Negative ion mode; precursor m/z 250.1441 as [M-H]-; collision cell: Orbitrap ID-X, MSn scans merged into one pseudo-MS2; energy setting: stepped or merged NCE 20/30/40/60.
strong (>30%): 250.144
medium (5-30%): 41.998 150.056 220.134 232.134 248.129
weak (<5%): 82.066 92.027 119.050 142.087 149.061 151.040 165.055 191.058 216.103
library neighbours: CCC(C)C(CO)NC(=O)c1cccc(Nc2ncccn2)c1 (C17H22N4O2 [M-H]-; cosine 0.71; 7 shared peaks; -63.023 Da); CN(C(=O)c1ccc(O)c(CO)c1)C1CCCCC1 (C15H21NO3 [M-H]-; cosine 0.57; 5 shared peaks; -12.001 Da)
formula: C14H21NO3
precursor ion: C14H20NO3-
fragments: 232.134 C14H18NO2-; 220.134 C13H18NO2-; 150.056 C8H8NO2-; 149.061 C9H9O2-; 41.998 CNO-
groups: amide, alcohol, methoxy, benzene ring
smiles: COc1cccc(C(=O)NC(CO)CC(C)C)c1
